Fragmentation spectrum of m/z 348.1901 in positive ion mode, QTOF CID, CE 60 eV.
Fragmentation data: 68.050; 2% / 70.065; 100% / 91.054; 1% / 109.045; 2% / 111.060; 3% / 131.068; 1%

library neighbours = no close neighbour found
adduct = [M+H]+
formula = C16H24F3N3O2
diagnostic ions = 70.065 = pyrrolinium (proline/pyrrolidine immonium)
smiles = O=C(NC1CC1)C1CCCN1C(=O)NC(C1CCCC1)C(F)(F)F
